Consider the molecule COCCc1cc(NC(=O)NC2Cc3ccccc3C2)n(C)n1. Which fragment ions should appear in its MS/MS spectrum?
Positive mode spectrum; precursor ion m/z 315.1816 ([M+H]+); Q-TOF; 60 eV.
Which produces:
strong (>30%): 80.050 [C5H6N+] 95.061 [C5H7N2+] 109.064 124.088 [C6H10N3+] 150.067 [C7H8N3O+]
medium (5-30%): 81.045 [C4H5N2+] 81.058 82.053 [C4H6N2+] 83.024 [C3H3N2O+] 83.061 [C4H7N2+] 93.045 [C5H5N2+] 97.077 [C5H9N2+] 107.061 [C6H7N2+] 108.058 [C5H6N3+] 115.055 [C9H7+] 117.071 [C9H9+]
